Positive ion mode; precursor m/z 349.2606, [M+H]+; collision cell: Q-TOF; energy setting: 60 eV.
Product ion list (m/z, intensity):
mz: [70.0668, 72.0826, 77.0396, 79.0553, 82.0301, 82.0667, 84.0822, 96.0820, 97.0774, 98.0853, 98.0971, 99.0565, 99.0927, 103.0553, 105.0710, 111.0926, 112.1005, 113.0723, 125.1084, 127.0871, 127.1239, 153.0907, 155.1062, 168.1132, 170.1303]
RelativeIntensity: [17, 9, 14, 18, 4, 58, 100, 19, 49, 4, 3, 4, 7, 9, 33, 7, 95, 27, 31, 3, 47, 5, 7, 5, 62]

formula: C19H32N4O2
rdbe: 6
smiles: CC(C)OCc1cccc(CNC(=O)NCC2CN(C)CCN2C)c1
name: 1-[(1,4-dimethylpiperazin-2-yl)methyl]-3-({3-[(propan-2-yloxy)methyl]phenyl}methyl)urea
